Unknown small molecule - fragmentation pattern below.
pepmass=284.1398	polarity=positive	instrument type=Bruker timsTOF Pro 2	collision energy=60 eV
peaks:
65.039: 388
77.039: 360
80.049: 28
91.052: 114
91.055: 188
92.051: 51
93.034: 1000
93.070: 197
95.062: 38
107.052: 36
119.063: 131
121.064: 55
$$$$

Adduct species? [M+H-H2O]+. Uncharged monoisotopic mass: 301.1426. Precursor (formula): C16H18N3O2+. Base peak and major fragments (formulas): 121.064 C8H9O+, 93.070 C7H9+, 93.034 C6H5O+, 92.051 C6H6N+, 91.055 C7H7+, 77.039 C6H5+, 65.039 C5H5+. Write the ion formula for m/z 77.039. C6H5+. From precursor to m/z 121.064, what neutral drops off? C8H9N3O. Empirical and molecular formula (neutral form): C16H19N3O3. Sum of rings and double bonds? 9. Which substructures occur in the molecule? carboxylic acid; amide; pyrimidine. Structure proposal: O=C(NC1C2CCC(C2)C1C(=O)O)c1ccnc(C2CC2)n1. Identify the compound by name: rac-(1R,2S,3R,4S)-3-(2-cyclopropylpyrimidine-4-amido)bicyclo[2.2.1]heptane-2-carboxylic acid.
